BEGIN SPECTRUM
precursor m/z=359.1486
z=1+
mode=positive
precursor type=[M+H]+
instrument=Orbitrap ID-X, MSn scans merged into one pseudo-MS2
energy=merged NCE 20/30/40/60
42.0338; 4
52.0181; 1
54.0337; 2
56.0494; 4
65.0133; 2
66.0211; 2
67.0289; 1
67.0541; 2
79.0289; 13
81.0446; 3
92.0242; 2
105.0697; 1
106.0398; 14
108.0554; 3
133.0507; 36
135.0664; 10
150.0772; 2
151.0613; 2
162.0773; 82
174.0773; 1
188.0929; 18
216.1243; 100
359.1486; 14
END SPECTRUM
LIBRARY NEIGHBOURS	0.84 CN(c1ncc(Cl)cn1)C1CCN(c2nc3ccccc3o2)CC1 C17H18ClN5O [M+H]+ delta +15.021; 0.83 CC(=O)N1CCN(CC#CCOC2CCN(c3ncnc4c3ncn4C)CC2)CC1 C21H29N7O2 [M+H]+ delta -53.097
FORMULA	C16H19ClN8
RDBE	11
GROUPS	piperidine, imidazole, pyrimidine, aryl chloride
SMILES	CN(c1ncc(Cl)cn1)C1CCN(c2ncnc3c2ncn3C)CC1
